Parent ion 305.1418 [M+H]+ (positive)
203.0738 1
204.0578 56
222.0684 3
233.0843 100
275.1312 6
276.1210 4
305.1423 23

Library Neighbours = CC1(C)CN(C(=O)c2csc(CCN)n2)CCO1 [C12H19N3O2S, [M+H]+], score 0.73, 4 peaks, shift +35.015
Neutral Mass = 304.1336
Formula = C15H17FN4O2
Groups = amide, benzene ring, aryl fluoride
Smiles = Cc1nc(C(=O)N2COCC2(C)C)nn1-c1ccc(F)cc1
Instrument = Bruker timsTOF Pro 2
Collision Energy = 20 eV
Ccs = 171.4
